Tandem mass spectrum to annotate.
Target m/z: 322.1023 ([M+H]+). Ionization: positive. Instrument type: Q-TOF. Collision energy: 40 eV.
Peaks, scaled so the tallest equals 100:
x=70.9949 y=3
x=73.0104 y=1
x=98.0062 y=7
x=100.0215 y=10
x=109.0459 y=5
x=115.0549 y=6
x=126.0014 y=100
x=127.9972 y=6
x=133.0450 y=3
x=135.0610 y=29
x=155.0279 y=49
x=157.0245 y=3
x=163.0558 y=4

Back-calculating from [M+H]+, 322.1023 - 1.0073 yields a neutral mass of 321.0950 Da.
Candidates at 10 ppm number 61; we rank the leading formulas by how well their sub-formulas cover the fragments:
C15H16FN3O2S +0.9 ppm, 100%
C12H17F2N3O3S -2.6 ppm, 100%
C10H17ClFN7S +3.6 ppm, 100%
C8H13F2N9OS +5.7 ppm, 100%
Fragment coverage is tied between C15H16FN3O2S and C12H17F2N3O3S; the assignment is C15H16FN3O2S (+0.9 ppm, RDBE 9).
Subformula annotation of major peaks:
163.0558 C10H8FO+, loss of C5H9N3OS
155.0279 C6H7N2OS+, loss of C9H10FNO
135.0610 C9H8F+, loss of C6H9N3O2S
109.0459 C7H6F+, loss of C8H11N3O2S; fluorobenzyl
100.0215 C4H6NS+, loss of C11H11FN2O2
98.0062 C4H4NS+, loss of C11H13FN2O2
Fragment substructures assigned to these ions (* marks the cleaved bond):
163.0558 *CC(Cc1ccc(F)cc1)C(*)=O
155.0279 *CNC(=O)c1scnc1C
135.0610 *CC(*)Cc1ccc(F)cc1
109.0459 *Cc1ccc(F)cc1
Structure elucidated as Cc1ncsc1C(=O)NCC(Cc1ccc(F)cc1)C(N)=O; its formula is C15H16FN3O2S.
